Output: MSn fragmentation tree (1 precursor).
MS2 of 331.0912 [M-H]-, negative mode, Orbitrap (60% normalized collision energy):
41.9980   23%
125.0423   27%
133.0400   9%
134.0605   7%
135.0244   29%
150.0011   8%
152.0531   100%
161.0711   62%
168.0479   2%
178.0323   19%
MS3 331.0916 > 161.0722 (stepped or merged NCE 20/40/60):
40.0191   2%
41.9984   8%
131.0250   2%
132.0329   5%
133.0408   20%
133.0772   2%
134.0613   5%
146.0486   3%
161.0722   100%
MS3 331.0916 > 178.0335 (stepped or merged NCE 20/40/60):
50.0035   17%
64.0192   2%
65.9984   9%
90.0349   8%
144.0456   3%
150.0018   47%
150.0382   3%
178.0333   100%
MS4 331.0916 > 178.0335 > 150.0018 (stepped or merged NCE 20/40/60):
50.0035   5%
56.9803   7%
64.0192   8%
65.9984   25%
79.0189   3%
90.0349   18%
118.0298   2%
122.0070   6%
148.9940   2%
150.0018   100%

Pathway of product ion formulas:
C17H16FN2O2S- -(C8H8FNO)-> C9H8NOS- -(C2H4)-> C7H4NOS-
- Formula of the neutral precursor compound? C17H17FN2O2S
- Predicted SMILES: NC(=O)c1c(NC(=O)Cc2ccc(F)cc2)sc2c1CCCC2
